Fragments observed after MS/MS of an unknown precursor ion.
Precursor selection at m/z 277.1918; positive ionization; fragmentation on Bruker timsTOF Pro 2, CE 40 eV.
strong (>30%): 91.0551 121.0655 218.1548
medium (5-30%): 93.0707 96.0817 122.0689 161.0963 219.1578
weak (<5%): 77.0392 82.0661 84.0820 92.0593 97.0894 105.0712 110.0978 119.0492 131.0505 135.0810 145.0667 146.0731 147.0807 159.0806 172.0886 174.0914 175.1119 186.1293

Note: [M+H]+ assumed; M = 277.1918 - 1.0073 = 276.1845 Da.
Searched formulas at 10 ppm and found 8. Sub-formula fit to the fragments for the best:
C9H24N8S +0.2 ppm, 44%
C13H25FN2O3 -1.4 ppm, 45%
C16H24N2O2 +2.7 ppm, 95%
C11H25ClN6 +5.8 ppm, 72%
C9H21FN8O +8.3 ppm, 50%
m/z 186.1293: C13H16N+ (C16H24N2O2); unassigned (C11H25ClN6).
The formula C16H24N2O2 best accounts for the observed fragments, at +2.7 ppm and RDBE 6.
Major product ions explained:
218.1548 C14H20NO+, loss of C2H5NO
161.0963 C11H13O+, loss of C5H12N2O
121.0655 C8H9O+, loss of C8H16N2O
96.0817 C6H10N+, loss of C10H15NO2
93.0707 C7H9+, loss of C9H16N2O2
91.0551 C7H7+, loss of C9H18N2O2; benzyl/tropylium
84.0820 C5H10N+, loss of C11H15NO2; tetrahydropyridinium (piperidine type)
Explained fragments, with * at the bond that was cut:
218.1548 *CN1CCCC(Cc2ccccc2OC)C1
121.0655 *Cc1ccccc1OC
93.0707 *Cc1ccccc1*
91.0551 *Cc1ccccc1*
Everything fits COc1ccccc1CC1CCCN(CCC(N)=O)C1, a C16H24N2O2 molecule.
